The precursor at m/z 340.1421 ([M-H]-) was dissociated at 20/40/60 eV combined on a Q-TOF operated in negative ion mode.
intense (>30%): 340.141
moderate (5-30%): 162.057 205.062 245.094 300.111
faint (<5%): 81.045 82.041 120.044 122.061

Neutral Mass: 341.1488
Precursor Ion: C17H18N5O3-
Fragments: 300.111 C14H14N5O3-; 205.062 C10H9N2O3-; 162.057 C9H8NO2-
Formula: C17H19N5O3
Rdbe: 11
Groups: amide; lactam; benzene ring
Smiles: Cc1nnc(CNC(=O)c2ccc3c(c2)N(C)C(=O)CO3)n1C1CC1
